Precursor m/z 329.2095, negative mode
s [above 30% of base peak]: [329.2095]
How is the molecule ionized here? [M-H]-. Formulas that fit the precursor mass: C17H26N6O (-0.1 ppm), C9H28ClFN10 (-1.0 ppm), C22H28F2 (+2.6 ppm), C16H30F4O2 (-4.3 ppm); 9 CHNOPSFCl formulas within 5 ppm. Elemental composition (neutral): C17H26N6O. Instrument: Orbitrap ID-X. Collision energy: 20% (normalized).
